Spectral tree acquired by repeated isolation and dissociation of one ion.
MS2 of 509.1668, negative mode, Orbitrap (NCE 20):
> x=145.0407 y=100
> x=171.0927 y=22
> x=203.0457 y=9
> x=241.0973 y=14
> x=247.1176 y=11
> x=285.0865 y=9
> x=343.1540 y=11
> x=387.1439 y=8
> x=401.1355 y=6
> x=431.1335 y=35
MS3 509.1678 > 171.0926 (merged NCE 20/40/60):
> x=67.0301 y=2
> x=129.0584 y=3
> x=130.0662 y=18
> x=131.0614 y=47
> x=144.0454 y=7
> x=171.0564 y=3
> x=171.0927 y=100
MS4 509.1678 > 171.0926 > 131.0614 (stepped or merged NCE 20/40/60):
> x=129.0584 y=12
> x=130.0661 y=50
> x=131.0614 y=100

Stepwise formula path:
C25H25N4O8- -(C14H14N2O8)-> C11H11N2- -(C3H4)-> C8H7N2-
How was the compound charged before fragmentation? [M+HCOO]-
Determine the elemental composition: C24H24N4O6
Likely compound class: Amino acids, peptides, and analogues
What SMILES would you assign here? COC(=O)C(CC1(O)c2ccccc2N2C(=O)C(C)(C)N(O)C21)n1cnc2ccccc2c1=O
Any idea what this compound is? Tryptoquivaline R
